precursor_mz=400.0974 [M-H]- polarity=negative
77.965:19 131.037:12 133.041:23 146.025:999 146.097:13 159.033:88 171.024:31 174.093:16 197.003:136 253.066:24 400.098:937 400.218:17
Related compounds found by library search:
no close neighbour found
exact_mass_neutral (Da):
401.1045
Formulas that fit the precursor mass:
C19H19N3O5S (+0.3 ppm), C24H16FNO4 (-4.1 ppm), C9H24Cl2F2N7O2P (-6.8 ppm), C16H23N3O5S2 (-8.1 ppm); 174 CHNOPSFCl formulas within 10 ppm
Elemental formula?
C19H19N3O5S
Which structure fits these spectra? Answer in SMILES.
c1cccc2c1C(=O)N(C(C(=O)Nc1ccc(S(N)(=O)=O)cc1)C(C)C)C2=O
Instrument:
Bruker timsTOF Pro 2
Collision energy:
20/40/60 eV combined
Collision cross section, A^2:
197.7
